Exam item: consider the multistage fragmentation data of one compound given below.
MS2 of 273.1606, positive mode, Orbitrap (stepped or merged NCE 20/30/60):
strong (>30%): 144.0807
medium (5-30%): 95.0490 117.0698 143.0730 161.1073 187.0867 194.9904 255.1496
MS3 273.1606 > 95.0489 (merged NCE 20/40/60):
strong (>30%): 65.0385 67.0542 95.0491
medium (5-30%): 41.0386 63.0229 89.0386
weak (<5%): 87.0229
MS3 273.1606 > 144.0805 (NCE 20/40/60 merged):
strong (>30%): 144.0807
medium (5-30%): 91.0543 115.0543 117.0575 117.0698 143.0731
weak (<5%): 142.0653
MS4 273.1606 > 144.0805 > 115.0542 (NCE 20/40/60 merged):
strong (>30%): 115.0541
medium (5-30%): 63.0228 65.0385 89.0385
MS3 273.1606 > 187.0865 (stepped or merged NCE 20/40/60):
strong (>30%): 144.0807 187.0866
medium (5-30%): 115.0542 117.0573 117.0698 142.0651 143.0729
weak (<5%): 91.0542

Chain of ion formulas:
C16H21N2O2+ -(C10H14N2O)-> C6H7O+
C16H21N2O2+ -(C6H11NO2)-> C10H10N+ -(CH3N)-> C9H7+
C16H21N2O2+ -(C5H10O)-> C11H11N2O+
Adduct: [M+H]+
Formula: C16H20N2O2
Smiles: O=C(NCCc1ccc2[nH]ccc2c1)C1(O)CCCC1
